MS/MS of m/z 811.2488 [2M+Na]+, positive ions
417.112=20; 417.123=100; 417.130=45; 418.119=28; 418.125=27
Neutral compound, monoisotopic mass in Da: 394.1311
Formula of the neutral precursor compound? C17H22N4O5S
MS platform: Bruker timsTOF Pro 2
Which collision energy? 40 eV
